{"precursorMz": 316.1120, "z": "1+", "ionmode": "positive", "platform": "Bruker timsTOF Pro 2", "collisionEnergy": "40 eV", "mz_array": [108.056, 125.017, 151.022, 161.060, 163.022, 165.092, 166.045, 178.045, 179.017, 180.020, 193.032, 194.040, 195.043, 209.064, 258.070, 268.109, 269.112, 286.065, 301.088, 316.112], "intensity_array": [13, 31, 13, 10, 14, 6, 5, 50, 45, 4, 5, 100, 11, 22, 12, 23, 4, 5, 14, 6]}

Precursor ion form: [M+H]+. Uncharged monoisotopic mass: 315.1041. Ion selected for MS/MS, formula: C16H18N3O2S+. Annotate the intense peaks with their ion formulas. 301.088 C15H15N3O2S+, 258.070 C13H12N3OS+, 178.045 C8H8N3S+. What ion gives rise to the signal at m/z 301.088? C15H15N3O2S+. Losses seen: CH3 (a methyl radical) to 301.088. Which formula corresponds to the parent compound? C16H17N3O2S. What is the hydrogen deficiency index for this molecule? 10. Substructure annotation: methoxy; benzene ring; pyrazole; thiazole. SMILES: COc1ccc(-c2nc(-c3cnn(C)c3)sc2C)c(OC)c1.
